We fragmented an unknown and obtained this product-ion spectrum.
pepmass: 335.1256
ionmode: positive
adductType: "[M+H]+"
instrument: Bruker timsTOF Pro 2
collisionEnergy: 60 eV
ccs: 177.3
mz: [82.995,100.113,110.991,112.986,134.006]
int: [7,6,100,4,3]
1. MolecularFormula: C17H22N2OS2
2. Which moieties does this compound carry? amide; tertiary amine; piperidine; thiophene
3. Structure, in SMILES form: c1(C(CNC(=O)c2cccs2)N2CCC(C)CC2)cccs1
